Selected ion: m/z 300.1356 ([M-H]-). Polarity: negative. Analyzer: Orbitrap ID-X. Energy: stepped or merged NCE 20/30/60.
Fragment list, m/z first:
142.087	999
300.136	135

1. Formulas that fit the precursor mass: C16H19N3O3 (+0.8 ppm), C9H19N9OS (-1.5 ppm), C14H21F2N3S (+1.5 ppm), C12H23F3NO2P (+3.4 ppm), C14H24NO4P (-4.7 ppm); 15 CHNOPSFCl formulas within 5 ppm
2. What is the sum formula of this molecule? C16H19N3O3
3. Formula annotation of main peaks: 142.087 C7H12NO2-
4. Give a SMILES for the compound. CC1(C(=O)O)CCCN(C(=O)Cc2cnn3ccccc23)C1
